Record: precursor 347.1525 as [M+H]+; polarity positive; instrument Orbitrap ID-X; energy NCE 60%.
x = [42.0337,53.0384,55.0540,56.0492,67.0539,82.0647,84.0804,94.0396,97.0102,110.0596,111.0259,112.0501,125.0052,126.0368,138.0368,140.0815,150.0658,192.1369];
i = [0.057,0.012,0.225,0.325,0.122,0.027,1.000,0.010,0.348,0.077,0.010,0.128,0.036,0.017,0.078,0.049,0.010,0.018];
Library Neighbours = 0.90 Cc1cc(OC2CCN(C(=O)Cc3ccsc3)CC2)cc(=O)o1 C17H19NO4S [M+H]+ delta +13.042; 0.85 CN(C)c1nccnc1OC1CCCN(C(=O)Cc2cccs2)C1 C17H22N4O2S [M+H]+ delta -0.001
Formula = C17H22N4O2S
Diagnostic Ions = 84.0804 = tetrahydropyridinium (piperidine type)
Name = 1-{4-[(3-ETHOXYPYRAZIN-2-YL)AMINO]PIPERIDIN-1-YL}-2-(THIOPHEN-2-YL)ETHAN-1-ONE
Smiles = C1CC(Nc2nccnc2OCC)CCN1C(=O)Cc1cccs1
